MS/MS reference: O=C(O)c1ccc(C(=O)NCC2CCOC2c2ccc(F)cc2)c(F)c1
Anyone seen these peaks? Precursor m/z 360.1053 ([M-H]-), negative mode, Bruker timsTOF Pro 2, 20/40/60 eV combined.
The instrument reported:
|mass|INTENSITY|
|---|---|
|117.0221|100|
|316.1162|55|
|360.1059|53|
|296.1099|41|
|89.0271|29|
|266.0991|15|
|95.0306|14|
|88.0193|8|
|264.0843|8|
|132.0445|6|
|131.0370|4|
|123.0248|3|
|103.0182|3|
|162.0723|2|
|220.0776|2|
|75.0241|2|
